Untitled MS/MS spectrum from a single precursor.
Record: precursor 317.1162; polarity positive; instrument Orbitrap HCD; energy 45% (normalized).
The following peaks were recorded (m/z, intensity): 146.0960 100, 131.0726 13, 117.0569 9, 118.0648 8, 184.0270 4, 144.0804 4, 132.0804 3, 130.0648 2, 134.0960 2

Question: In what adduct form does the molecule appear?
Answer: [M+H]+
Question: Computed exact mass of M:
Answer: 316.1091
Question: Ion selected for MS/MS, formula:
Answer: C16H18ClN4O+
Question: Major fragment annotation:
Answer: 184.0270 C7H7ClN3O+, 146.0960 C10H12N+, 131.0726 C9H9N+, 118.0648 C8H8N+, 117.0569 C8H7N+
Question: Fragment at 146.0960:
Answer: C10H12N+
Question: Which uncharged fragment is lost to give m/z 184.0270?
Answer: C9H11N
Question: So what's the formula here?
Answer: C16H17ClN4O
Question: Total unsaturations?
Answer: 10
Question: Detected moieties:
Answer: amide; aniline nitrogen; pyridine; piperidine; aryl chloride
Question: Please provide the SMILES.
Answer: NC(=O)c1cnc(N2CCC(c3ccccn3)CC2)c(Cl)c1
